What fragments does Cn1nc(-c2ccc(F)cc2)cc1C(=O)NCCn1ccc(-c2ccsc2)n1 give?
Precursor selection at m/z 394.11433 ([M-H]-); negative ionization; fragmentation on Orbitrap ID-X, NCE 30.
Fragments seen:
strong (>30%): 149.01705
medium (5-30%): 54.03433 [C3H4N-] 175.06674 218.03831 [C10H8N3OS-]
weak (<5%): 41.99797 [CNO-] 120.02476 394.11209
